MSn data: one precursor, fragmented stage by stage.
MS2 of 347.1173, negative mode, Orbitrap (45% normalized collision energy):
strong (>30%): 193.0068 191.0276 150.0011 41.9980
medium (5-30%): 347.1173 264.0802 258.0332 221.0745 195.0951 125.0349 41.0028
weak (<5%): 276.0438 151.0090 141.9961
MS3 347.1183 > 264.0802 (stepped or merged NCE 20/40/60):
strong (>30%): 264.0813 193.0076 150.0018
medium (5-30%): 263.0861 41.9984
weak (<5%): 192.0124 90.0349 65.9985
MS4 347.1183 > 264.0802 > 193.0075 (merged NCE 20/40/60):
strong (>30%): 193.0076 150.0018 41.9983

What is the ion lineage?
C16H19N4O3S- -(C4H5NO)-> C12H14N3O2S- -(C4H9N)-> C8H5N2O2S-
adduct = [M-H]-
formula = C16H20N4O3S
smiles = Cc1cc(C(=O)Nc2sc3c(c2C(N)=O)CCN(C(C)C)C3)no1
